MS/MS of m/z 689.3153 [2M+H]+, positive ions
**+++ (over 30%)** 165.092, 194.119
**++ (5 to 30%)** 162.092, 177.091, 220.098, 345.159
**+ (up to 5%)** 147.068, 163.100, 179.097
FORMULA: C19H21FN2O3
RDBE: 10
SMILES: COc1cc2c(cc1OC)CN(C(=O)NCc1cccc(F)c1)CC2
INSTRUMENT: Bruker timsTOF Pro 2
COLLISION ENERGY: 60 eV
CCS: 255.2
